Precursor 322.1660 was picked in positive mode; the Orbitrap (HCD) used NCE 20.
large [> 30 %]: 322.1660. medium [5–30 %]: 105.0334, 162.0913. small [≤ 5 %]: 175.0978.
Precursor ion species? [M+H]+. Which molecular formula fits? C18H19N5O. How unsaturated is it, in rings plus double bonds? 12. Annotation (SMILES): O=C(c1ccccc1)N1CCCN(c2ncnc3[nH]ccc23)CC1.
